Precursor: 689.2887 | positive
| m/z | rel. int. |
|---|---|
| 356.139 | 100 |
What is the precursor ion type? [2M+Na]+. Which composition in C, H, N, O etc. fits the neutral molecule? C17H20FN3O3. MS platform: Bruker timsTOF Pro 2. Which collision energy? stepped 20/40/60 eV. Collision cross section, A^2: 245.4.
